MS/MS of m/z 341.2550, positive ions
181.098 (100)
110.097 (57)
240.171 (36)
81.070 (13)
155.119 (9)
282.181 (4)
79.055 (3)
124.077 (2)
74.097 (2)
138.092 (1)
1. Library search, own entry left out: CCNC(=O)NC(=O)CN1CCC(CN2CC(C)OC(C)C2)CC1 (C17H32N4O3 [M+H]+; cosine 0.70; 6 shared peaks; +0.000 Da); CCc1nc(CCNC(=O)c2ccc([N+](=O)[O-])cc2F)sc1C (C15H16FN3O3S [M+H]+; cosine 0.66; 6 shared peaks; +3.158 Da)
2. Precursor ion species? [M+H]+
3. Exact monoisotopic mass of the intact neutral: 340.2474
4. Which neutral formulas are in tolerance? C17H32N4O3 (+0.8 ppm), C10H32N10OS (-1.2 ppm), C17H35ClF2N2 (+6.0 ppm), C15H31F3N4O (+8.0 ppm); 13 CHNOPSFCl formulas within 10 ppm
5. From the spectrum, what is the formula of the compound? C17H32N4O3
6. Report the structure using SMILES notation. N(CC(=O)NC(=O)NCCC)C1(C(=O)N(CC)CC)CCCCC1
7. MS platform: Bruker timsTOF Pro 2
8. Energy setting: 20/40/60 eV combined
9. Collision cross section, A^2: 190.0
